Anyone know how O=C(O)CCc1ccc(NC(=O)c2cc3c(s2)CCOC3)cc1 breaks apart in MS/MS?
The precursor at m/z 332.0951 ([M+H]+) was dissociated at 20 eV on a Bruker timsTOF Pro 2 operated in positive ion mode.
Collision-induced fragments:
strong (>30%): 272.0747 332.0953
medium (5-30%): 167.0172 314.0848
weak (<5%): 284.0746 286.0893
CCS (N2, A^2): 183.7
